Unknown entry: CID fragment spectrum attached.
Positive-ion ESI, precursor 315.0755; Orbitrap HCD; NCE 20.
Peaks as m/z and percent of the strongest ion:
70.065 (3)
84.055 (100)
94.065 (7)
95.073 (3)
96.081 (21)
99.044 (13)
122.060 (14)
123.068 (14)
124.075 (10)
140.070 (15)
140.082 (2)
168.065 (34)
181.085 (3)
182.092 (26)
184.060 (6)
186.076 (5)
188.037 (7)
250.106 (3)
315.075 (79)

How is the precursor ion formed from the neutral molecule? [M]+. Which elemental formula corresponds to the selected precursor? C11H15N4O5S+. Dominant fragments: 182.092 C8H12N3O2+; 168.065 C8H10NO3+; 140.070 C7H10NO2+; 124.075 C7H10NO+; 123.068 C7H9NO+; 122.060 C7H8NO+; 99.044 C5H7O2+; 84.055 C3H6N3+. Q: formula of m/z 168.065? C8H10NO3+. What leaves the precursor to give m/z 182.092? C3H3NO3S. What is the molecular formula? C11H15N4O5S+. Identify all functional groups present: carboxylic acid; lactam. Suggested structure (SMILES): C[n+]1ccn(CC2(C)C(C(=O)O)N3C(=O)CC3S2(=O)=O)n1.
